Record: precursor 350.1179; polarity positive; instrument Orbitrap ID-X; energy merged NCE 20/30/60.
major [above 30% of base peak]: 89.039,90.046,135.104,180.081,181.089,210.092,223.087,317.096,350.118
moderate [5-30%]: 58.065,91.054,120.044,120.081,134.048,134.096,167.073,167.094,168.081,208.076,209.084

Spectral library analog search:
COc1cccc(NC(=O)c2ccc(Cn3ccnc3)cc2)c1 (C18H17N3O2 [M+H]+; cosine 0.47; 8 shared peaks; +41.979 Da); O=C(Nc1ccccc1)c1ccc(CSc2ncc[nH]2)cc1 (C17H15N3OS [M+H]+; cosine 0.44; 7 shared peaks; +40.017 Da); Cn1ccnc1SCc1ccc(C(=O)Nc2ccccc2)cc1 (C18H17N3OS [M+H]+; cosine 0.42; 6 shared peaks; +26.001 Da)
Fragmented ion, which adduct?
[M+H]+
What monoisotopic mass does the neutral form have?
349.1096
What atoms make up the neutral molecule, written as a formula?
C16H19N3O4S
Determine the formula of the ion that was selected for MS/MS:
C16H20N3O4S+
State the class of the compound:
Benzenesulfonamides
SMILES:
CN(C)Cc1ccc(S(=O)(=O)n2ccc(C=CC(=O)NO)c2)cc1
Name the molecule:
Resminostat
